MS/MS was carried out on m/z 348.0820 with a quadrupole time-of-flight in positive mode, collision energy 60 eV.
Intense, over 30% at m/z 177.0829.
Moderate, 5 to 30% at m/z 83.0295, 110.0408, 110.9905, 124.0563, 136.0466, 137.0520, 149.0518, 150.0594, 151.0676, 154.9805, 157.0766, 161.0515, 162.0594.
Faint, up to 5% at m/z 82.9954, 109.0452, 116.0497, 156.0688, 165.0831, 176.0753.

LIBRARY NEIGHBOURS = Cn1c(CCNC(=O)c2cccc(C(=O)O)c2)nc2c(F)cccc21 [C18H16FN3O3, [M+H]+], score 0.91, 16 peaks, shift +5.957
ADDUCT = [M+H]+
CANDIDATE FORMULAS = C16H14FN3O3S (+2.1 ppm), C10H16F3N3O5S (-4.5 ppm), C14H11F2N7S (-5.0 ppm), C16H17ClF3NS (+7.2 ppm), C13H16Cl2FN5O (+9.0 ppm); 102 CHNOPSFCl formulas within 10 ppm
FORMULA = C16H14FN3O3S
FRAGMENTS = 177.0829 C10H10FN2+, 154.9805 C6H3O3S+, 151.0676 C8H8FN2+, 149.0518 C8H6FN2+, 137.0520 C7H6FN2+
DIAGNOSTIC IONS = 109.0452 = fluorobenzyl
RDBE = 11
SMILES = Cn1c(CCNC(=O)c2ccc(C(=O)O)s2)nc2c(F)cccc21
